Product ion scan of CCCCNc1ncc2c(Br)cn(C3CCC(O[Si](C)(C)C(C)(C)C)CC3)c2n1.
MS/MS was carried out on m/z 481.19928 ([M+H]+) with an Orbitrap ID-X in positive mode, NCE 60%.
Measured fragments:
# TALL (> 30 %)
81.06954, 212.97675, 269.03937
# MEDIUM (5–30 %)
73.04649, 79.05398, 91.05699, 134.05832
# SHORT (≤ 5 %)
57.06956, 133.10397
